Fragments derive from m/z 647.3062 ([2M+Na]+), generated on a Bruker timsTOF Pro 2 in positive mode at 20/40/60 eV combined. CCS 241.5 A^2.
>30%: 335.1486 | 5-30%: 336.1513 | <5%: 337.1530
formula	C17H20N4O2
